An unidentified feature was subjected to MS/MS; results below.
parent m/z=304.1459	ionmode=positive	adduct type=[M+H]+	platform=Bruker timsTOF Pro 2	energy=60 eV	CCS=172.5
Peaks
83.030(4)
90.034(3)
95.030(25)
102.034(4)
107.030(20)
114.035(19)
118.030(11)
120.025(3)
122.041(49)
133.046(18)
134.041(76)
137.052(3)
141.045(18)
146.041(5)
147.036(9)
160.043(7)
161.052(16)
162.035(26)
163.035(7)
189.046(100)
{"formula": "C16H18FN3O2", "groups": "amide, alcohol, benzene ring, pyrrolidine, pyrazole, aryl fluoride", "smiles": "O=C(c1cnn(-c2ccccc2F)c1)N1CCC(O)C1(C)C"}
